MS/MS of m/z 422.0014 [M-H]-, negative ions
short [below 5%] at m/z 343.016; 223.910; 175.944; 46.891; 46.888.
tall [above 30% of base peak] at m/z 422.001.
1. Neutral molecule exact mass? 423.0099
2. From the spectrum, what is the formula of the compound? C19H15Cl2NO4S
3. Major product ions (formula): 223.910 C6H2Cl2O3S-
4. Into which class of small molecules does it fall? Biphenyls and derivatives
5. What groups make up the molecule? phenol; methoxy; aniline nitrogen; sulfonamide; benzene ring; aryl chloride
6. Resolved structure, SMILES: O(C)c1ccc(-c2ccccc2)cc1NS(=O)(=O)c1cc(Cl)cc(Cl)c1O
7. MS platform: Orbitrap ID-X
8. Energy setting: NCE 20%
